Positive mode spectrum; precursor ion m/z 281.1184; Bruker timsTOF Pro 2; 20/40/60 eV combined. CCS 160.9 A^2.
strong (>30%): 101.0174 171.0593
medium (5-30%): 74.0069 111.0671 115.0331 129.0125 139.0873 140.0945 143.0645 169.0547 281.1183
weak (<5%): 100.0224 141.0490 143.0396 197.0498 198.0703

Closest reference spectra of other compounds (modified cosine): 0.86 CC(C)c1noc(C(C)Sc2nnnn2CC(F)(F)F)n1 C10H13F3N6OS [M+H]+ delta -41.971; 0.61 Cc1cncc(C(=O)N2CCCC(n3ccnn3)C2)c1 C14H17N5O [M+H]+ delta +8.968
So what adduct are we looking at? [M+H]+
Computed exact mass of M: 280.1106
Candidate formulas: C11H16N6OS (+1.8 ppm), C16H18F2S (+5.0 ppm), C6H16F4N6S (+6.4 ppm); 27 CHNOPSFCl formulas within 10 ppm
Which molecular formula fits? C11H16N6OS
Product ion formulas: 171.0593 C7H11N2OS+, 143.0645 C6H11N2S+, 139.0873 C7H11N2O+, 129.0125 C4H5N2OS+, 101.0174 C3H5N2S+
SMILES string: C=CCn1nnnc1SC(C)c1nc(C(C)C)no1
